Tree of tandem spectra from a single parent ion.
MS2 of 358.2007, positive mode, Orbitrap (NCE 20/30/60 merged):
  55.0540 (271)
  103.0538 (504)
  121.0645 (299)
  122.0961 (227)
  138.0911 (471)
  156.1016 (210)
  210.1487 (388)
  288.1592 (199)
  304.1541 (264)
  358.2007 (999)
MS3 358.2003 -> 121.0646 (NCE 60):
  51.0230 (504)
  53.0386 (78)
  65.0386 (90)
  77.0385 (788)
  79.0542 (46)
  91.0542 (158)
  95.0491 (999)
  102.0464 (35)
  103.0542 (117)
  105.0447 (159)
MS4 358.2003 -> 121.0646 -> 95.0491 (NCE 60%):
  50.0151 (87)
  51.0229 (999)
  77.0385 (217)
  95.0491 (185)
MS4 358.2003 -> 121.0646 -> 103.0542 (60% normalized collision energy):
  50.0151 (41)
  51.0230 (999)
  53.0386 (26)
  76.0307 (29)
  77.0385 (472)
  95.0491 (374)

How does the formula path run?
C21H28NO4+ -(C13H19NO3)-> C8H9O+ -(C2H2)-> C6H7O+
C21H28NO4+ -(C13H19NO3)-> C8H9O+ -(H2O)-> C8H7+
ADDUCT	[M]+
FORMULA	C21H28NO4+
CLASS	Beta hydroxy acids and derivatives
SMILES	C[N+]1(CC2CC2)C2CC(OC(=O)C(CO)c3ccccc3)CC1C1OC12
NAME	cimetropium
